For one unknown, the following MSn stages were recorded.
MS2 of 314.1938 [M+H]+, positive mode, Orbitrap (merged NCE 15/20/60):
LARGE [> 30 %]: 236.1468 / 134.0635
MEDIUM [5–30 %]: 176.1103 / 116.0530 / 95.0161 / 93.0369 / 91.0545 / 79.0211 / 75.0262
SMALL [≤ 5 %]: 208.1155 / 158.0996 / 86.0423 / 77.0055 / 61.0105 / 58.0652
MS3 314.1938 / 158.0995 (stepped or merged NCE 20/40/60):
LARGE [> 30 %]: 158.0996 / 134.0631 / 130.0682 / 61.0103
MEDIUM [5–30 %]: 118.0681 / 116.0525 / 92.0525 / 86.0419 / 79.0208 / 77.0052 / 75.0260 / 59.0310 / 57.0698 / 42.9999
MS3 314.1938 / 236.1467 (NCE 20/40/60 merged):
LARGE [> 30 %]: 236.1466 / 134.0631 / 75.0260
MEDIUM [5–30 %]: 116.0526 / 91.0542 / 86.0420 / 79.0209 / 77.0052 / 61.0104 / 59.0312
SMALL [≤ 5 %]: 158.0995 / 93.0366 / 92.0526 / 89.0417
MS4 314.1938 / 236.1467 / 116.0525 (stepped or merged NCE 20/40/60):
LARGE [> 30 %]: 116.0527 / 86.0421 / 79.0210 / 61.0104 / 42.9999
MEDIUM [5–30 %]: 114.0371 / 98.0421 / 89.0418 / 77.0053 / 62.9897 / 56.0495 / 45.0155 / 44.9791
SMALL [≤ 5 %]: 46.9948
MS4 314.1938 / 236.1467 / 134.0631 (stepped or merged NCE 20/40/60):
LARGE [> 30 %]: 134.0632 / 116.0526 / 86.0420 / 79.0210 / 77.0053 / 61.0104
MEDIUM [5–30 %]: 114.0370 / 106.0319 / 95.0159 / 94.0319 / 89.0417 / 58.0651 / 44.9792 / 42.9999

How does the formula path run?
C19H28NOSi+, minus C12H12 gives C7H16NOSi+
C19H28NOSi+, minus C6H6 gives C13H22NOSi+
{"formula": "C19H27NOSi", "smiles": "CC(C)(C)[Si](OCCCN)(c1ccccc1)c1ccccc1"}
